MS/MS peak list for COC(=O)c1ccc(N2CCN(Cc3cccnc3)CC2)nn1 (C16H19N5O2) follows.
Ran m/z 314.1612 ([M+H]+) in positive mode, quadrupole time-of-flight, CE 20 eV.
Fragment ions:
                    mz relative abundance (%)                  label
                94.066                     10                 C6H8N+
               180.077                      9             C8H10N3O2+
               221.104                     28            C10H13N4O2+
               254.130                      4
               282.136                     95             C15H16N5O+
               314.162                    100            C16H20N5O2+
CCS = 166.0
